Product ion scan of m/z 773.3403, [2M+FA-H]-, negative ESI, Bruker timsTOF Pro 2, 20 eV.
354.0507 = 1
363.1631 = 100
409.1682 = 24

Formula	C21H21FN4O
Fragments	363.1631 C21H20FN4O-
